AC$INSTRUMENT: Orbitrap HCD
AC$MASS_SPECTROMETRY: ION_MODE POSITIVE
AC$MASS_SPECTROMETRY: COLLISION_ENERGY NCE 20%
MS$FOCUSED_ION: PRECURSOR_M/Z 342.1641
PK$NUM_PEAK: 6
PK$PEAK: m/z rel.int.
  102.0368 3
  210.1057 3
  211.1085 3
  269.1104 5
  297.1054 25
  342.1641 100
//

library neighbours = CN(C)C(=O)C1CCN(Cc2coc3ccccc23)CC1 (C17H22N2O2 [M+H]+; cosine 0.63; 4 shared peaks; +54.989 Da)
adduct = [M+H]+
neutral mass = 341.1562
candidate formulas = C15H26ClF2NO3 (-0.3 ppm), C11H25ClFN7S (+1.0 ppm), C19H23N3OS (+1.9 ppm), C18H28ClNOS (-3.5 ppm); 19 CHNOPSFCl formulas within 5 ppm
formula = C19H23N3OS
fragments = 297.1054 C17H17N2OS+; 269.1104 C16H17N2S+; 102.0368 C4H8NS+
smiles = Cc1cccc(-c2nc3c(c(SCC(=O)N(C)C)n2)CCCC3)c1
